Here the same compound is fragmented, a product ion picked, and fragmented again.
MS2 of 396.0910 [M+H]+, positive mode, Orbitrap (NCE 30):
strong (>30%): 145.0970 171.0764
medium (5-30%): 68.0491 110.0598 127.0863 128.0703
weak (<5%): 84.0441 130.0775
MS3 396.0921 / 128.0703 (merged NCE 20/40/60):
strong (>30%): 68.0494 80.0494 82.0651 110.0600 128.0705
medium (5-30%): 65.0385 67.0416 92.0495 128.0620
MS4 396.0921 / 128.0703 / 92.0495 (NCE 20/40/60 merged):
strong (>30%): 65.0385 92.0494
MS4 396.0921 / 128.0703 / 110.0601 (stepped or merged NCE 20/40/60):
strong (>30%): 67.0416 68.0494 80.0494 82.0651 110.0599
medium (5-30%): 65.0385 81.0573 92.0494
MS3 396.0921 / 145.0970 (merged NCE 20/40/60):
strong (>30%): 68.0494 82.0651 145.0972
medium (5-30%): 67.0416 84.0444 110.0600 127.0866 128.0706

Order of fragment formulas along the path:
C17H23BrN3O3+, minus C11H13BrN2O gives C6H10NO2+, minus H4O2 gives C6H6N+
C17H23BrN3O3+, minus C11H13BrN2O gives C6H10NO2+, minus H2O gives C6H8NO+
C17H23BrN3O3+, minus C11H10BrNO gives C6H13N2O2+
FORMULA: C17H22BrN3O3
SMILES: NC(=O)CC1CN(C(=O)NCC2(c3cccc(Br)c3)CC2)CC1O
